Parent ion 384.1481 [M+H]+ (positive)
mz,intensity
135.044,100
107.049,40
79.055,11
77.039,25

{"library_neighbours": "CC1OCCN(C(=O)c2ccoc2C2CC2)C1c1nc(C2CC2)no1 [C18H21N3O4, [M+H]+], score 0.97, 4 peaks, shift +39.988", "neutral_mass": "383.1403", "formula": "C18H25NO6S", "fragments": "135.044 C8H7O2+, 107.049 C7H7O+, 79.055 C6H7+, 77.039 C6H5+", "diagnostic_ions": "77.039 = phenyl", "smiles": "Cc1ccc(O)c(C(=O)OCC(=O)N(CC(C)C)C2CCS(=O)(=O)C2)c1", "name": "[(1,1-dioxo-1lambda6-thiolan-3-yl)(2-methylpropyl)carbamoyl]methyl 2-hydroxy-5-methylbenzoate", "instrument": "Bruker timsTOF Pro 2", "collision_energy": "60 eV", "ccs": "194.2"}
